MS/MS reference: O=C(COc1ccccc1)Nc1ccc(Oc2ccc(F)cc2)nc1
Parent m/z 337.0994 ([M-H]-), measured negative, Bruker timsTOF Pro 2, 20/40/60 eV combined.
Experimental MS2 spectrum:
- SMALL PEAKS: 108.033 109.017 111.026
- MID-SIZE PEAKS: 184.065 204.047
- BIG PEAKS: 93.035 279.094 337.100
Collision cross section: 187.0
